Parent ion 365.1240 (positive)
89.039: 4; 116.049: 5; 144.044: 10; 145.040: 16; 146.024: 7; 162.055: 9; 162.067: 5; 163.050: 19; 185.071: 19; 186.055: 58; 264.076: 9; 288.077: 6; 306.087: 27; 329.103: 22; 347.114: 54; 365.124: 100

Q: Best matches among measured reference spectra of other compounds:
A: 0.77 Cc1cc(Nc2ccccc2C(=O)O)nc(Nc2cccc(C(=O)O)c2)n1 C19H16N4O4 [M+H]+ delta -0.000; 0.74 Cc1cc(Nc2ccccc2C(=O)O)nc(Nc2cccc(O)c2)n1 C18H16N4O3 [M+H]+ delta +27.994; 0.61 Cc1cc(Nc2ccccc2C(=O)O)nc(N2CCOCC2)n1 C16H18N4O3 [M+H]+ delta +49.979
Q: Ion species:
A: [M+H]+
Q: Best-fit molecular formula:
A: C19H16N4O4
Q: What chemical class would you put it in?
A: Benzenoids > Benzene and substituted derivatives > Benzoic acids and derivatives
Q: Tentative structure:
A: Cc1cc(Nc2ccccc2C(=O)O)nc(Nc2ccc(C(=O)O)cc2)n1
Q: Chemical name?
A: Bisanilinopyrimidine, 3k
Q: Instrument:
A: Orbitrap ID-X
Q: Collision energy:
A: NCE 20/45/60 merged
